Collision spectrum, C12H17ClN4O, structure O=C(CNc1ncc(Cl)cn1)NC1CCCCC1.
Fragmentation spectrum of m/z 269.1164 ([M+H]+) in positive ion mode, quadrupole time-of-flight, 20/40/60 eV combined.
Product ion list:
142.0172/1000 170.0120/336 115.0062/93 112.9906/86 107.0483/45 100.1126/35
85.9799/28 269.1173/22
